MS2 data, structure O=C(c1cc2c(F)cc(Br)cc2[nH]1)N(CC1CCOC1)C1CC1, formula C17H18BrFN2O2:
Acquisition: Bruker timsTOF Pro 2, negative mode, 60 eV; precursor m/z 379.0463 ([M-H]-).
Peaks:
TALL at m/z 78.919, 211.952.
MEDIUM at m/z 210.943.
Collision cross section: 181.6
